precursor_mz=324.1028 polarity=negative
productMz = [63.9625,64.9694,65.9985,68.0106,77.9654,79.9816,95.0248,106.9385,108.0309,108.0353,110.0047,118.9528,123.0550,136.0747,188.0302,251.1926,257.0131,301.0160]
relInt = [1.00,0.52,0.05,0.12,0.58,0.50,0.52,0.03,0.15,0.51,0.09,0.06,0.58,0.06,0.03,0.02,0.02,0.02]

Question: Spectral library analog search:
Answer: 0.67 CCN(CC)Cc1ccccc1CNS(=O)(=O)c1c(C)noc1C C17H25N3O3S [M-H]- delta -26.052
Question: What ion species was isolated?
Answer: [M-H]-
Question: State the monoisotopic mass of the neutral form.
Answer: 325.1096
Question: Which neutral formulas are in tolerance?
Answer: C14H19N3O4S (+1.4 ppm), C13H24ClNO4S (-4.2 ppm), C14H22ClF2NOS (+6.8 ppm), C8H19ClF3N5O3 (-8.5 ppm), C10H21ClN5O3P (+9.3 ppm); 55 CHNOPSFCl formulas within 10 ppm
Question: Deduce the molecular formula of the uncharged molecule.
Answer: C14H19N3O4S
Question: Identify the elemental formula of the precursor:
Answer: C14H18N3O4S-
Question: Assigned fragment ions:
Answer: 123.0550 C6H7N2O-; 77.9654 NO2S-; 63.9625 O2S-
Question: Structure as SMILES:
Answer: CCc1cc(CNS(=O)(=O)N2CCCC2c2ccco2)on1
Question: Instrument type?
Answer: Bruker timsTOF Pro 2
Question: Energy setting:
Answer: 60 eV
Question: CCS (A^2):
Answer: 176.6
